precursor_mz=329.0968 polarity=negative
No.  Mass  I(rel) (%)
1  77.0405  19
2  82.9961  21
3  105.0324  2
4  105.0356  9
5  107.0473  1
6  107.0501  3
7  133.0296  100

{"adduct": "[M-H]-", "formula": "C17H18N2O3S", "precursor_ion": "C17H17N2O3S-", "fragments": "133.0296 C8H5O2-, 82.9961 C4H3S-, 77.0405 C6H5-", "smiles": "O=C(Cc1ccccc1O)N1CCN(C(=O)c2ccsc2)CC1", "name": "2-(2-hydroxyphenyl)-1-[4-(thiophene-3-carbonyl)piperazin-1-yl]ethan-1-one", "instrument": "Bruker timsTOF Pro 2", "collision_energy": "60 eV", "ccs": "177.0"}
